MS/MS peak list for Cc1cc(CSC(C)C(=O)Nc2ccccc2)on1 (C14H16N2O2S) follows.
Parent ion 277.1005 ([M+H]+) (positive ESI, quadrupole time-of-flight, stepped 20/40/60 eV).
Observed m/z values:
strong (>30%): 96.045 [C5H6NO+] 156.049 [C7H10NOS+]
medium (5-30%): 68.050 [C4H6N+] 77.039 [C6H5+] 82.066 87.027 [C4H7S+] 94.066 [C6H8N+] 115.022 120.082 [C8H10N+] 128.017 [C5H6NOS+] 128.054 [C6H10NS+] 184.043 [C8H10NO2S+]
CCS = 158.1
